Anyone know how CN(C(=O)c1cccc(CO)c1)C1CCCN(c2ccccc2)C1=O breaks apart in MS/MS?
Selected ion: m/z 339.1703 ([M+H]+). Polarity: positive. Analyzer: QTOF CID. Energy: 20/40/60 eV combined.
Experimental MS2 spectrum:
- Large, over 30%: 89.039 [C7H5+] 135.045 [C8H7O2+] 339.170 [C20H23N2O3+]
- Medium, 5 to 30%: 107.050 [C7H7O+] 146.097 [C10H12N+] 321.161 [C20H21N2O2+]
